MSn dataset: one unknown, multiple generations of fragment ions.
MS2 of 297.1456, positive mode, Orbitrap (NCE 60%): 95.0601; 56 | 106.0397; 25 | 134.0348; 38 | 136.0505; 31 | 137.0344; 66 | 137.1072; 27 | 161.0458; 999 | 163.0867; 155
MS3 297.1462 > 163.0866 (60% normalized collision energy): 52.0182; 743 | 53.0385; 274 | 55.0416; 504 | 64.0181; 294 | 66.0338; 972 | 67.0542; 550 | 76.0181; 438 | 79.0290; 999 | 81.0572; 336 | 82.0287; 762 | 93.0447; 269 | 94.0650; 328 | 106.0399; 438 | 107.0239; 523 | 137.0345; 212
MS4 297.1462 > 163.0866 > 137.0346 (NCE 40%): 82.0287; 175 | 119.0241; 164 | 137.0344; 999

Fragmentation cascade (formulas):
C15H17N6O+ -(C6H6N4)-> C9H11N2O+
{"adduct": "[M+H]+", "formula": "C15H16N6O", "smiles": "Cn1nc2c(c1C(=O)Nc1ccc3ncnn3c1)CCCC2"}
